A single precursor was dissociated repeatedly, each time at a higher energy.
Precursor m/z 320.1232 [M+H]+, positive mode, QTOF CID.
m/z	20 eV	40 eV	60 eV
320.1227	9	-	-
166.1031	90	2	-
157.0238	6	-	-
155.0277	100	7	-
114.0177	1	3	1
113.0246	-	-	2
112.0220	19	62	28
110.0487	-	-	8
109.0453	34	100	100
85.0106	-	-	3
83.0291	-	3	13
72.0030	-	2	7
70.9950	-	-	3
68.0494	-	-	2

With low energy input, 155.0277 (C6H7N2OS+) is the prominent product ion; with high energy input, 109.0453 (C7H6F+) is.
fragments: 166.1031 C10H13FN+; 155.0277 C6H7N2OS+; 112.0220 C5H6NS+; 109.0453 C7H6F+
formula: C16H18FN3OS
smiles: Cc1csc(CNC(=O)N(Cc2ccccc2F)C2CC2)n1
name: 1-cyclopropyl-1-[(2-fluorophenyl)methyl]-3-[(4-methyl-1,3-thiazol-2-yl)methyl]urea
